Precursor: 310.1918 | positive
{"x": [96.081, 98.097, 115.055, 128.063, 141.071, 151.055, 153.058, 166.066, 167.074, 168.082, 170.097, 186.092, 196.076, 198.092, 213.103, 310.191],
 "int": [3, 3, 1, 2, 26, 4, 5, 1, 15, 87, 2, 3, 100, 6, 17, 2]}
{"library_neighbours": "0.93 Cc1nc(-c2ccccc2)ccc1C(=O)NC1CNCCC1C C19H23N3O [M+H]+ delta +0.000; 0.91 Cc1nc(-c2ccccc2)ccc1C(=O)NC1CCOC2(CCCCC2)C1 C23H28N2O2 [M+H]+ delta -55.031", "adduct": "[M+H]+", "formula": "C19H23N3O", "fragments": "213.103 C13H13N2O+; 198.092 C13H12NO+; 196.076 C13H10NO+; 168.082 C12H10N+; 167.074 C12H9N+; 153.058 C11H7N+; 151.055 C12H7+; 98.097 C6H12N+", "smiles": "Cc1nc(-c2ccccc2)ccc1C(=O)NC1CCNCC1C", "instrument": "Bruker timsTOF Pro 2", "collision_energy": "40 eV", "ccs": "184.7"}
